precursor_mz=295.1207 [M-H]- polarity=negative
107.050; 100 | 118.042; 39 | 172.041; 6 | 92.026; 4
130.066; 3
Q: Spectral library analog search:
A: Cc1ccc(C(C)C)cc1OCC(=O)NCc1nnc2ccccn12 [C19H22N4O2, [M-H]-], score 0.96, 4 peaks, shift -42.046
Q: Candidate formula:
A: C16H16N4O2
Q: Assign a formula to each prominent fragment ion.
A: 118.042 C6H4N3-; 107.050 C7H7O-
Q: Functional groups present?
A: amide; benzene ring; pyridine
Q: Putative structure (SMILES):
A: Cc1cccc(OCC(=O)NCc2nnc3ccccn23)c1
Q: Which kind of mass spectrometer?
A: Bruker timsTOF Pro 2
Q: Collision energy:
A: 40 eV
Q: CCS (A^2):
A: 166.7
